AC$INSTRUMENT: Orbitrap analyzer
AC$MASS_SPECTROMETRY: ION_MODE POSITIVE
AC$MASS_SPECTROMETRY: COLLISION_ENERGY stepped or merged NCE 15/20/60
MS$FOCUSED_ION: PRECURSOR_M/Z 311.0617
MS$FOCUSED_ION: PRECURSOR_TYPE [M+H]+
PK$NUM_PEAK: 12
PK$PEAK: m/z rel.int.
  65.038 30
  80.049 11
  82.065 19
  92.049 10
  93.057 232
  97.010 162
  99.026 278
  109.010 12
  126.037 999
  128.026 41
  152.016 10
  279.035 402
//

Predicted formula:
C14H15ClN2O2S
Candidate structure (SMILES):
COC(CNC(=O)Nc1ccccc1Cl)c1ccsc1
